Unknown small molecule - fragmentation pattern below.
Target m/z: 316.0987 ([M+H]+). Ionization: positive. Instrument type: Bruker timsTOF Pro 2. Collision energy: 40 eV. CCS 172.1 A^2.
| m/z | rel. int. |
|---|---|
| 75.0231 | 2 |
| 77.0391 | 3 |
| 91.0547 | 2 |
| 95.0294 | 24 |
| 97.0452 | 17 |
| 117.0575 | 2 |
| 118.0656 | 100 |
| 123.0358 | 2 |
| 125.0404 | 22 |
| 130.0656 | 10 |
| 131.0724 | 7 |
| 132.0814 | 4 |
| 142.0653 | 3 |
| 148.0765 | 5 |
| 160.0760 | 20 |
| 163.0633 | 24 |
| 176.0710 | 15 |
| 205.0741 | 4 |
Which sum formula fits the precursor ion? C17H15FNO4+
Main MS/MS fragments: 163.0633 C9H9NO2+; 160.0760 C10H10NO+; 125.0404 C7H6FO+; 118.0656 C8H8N+; 95.0294 C6H4F+
Suggest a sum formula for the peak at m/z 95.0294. C6H4F+
What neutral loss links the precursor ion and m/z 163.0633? C8H6FO2
Formula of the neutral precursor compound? C17H14FNO4
Functional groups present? carboxylic acid, amide, benzene ring, aryl fluoride
Propose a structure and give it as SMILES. O=C(O)C1CN(C(=O)COc2ccc(F)cc2)c2ccccc21
Name: 1-[2-(4-fluorophenoxy)acetyl]-2,3-dihydro-1H-indole-3-carboxylic acid
